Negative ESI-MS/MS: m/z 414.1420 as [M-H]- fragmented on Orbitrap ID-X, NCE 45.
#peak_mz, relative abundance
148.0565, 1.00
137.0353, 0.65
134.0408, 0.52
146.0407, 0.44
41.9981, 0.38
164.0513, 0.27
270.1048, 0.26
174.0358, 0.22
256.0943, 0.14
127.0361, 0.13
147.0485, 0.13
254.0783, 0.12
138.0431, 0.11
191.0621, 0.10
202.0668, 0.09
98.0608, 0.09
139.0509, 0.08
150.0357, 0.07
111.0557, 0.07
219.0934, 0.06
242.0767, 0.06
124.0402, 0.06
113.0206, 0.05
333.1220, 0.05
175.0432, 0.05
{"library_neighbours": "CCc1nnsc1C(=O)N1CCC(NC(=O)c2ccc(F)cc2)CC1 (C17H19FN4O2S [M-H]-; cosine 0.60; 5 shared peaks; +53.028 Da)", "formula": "C22H20F3N3O2", "precursor_ion": "C22H19F3N3O2-", "fragments": "148.0565 C9H7FN-; 146.0407 C9H5FN-; 137.0353 C6H5N2O2-; 134.0408 C8H5FN-; 41.9981 CNO-", "smiles": "c1c(F)ccc(CN2CCCC(NC(=O)Cc3c[nH]c4ccc(F)cc34)C2=O)c1F"}
